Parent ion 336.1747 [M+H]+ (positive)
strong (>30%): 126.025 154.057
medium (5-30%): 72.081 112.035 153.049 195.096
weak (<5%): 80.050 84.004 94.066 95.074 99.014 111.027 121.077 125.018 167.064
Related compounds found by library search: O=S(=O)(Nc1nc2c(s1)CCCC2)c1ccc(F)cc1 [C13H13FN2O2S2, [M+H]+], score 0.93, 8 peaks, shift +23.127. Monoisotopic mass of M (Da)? 335.1667. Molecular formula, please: C17H25N3O2S. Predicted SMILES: C=CCN(C(=O)C(NC(C)=O)C(C)C)c1nc2c(s1)CCCC2. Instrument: Bruker timsTOF Pro 2. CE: 60 eV. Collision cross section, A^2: 177.4.
